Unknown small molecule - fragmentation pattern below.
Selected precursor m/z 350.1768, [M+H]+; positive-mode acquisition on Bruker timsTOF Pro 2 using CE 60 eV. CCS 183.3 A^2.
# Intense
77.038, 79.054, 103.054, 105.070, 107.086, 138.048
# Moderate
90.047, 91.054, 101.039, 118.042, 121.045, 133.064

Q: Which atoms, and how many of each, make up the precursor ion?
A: C19H25FNO4+
Q: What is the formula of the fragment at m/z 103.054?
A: C8H7+
Q: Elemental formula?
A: C19H24FNO4
Q: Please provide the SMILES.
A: COc1ccccc1C(CF)NC(=O)C12CCC(C(=O)O)(CC1)CC2
